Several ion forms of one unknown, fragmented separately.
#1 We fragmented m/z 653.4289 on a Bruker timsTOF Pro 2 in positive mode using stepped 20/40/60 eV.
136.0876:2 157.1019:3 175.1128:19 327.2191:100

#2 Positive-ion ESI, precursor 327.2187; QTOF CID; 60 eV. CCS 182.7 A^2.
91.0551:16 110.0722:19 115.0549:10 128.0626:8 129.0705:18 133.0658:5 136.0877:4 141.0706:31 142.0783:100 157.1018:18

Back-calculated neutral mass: 326.2108 from 653.4289 as [2M+H]+, 326.2114 from 327.2187 as [M+H]+.
What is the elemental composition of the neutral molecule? C19H26N4O
Can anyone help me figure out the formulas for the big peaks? from the [2M+H]+ precursor, 327.2191 C19H27N4O+; 175.1128 C12H15O+; 157.1019 C12H13+
Top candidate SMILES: CC(NC(=O)c1ccccc1CC(C)(C)C)c1nnc2n1CCC2
